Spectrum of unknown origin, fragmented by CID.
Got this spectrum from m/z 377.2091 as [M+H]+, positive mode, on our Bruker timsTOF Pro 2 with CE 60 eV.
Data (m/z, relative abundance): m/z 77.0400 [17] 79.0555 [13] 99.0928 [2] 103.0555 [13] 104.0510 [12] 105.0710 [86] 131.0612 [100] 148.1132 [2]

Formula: C21H24N6O
Smiles: O=C(Cc1ccc(-n2cnnn2)cc1)N1CCN(CCc2ccccc2)CC1
